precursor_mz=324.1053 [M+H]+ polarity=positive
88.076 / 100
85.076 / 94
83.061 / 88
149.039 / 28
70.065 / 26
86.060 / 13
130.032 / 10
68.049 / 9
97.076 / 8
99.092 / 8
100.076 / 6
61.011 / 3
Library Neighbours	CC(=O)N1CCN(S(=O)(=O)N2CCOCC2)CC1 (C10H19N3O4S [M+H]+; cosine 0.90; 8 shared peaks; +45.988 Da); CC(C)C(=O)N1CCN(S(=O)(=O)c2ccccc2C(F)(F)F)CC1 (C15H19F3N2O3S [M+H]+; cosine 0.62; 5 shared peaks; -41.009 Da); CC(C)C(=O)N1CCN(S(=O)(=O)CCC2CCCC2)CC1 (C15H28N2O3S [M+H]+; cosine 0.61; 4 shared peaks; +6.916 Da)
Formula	C11H21N3O4S2
Fragments	149.039 C4H9N2O2S+, 130.032 C5H8NOS+, 88.076 C4H10NO+, 86.060 C4H8NO+, 85.076 C4H9N2+, 83.061 C4H7N2+, 70.065 C4H8N+, 68.049 C4H6N+
Smiles	CSCC(=O)N1CCN(S(=O)(=O)N2CCOCC2)CC1
Name	2-(methylsulfanyl)-1-[4-(morpholine-4-sulfonyl)piperazin-1-yl]ethan-1-one
Instrument	Bruker timsTOF Pro 2
Collision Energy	60 eV
Ccs	166.5
